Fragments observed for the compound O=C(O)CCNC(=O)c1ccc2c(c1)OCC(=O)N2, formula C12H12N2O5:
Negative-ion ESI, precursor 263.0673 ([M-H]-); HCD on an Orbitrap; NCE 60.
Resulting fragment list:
{"peaks": [[41.9981, 100, "CNO-"], [118.0293, 9, "C7H4NO-"], [120.0449, 27, "C7H6NO-"], [124.0397, 5], [148.0397, 11, "C8H6NO2-"], [163.0506, 7, "C8H7N2O2-"]]}
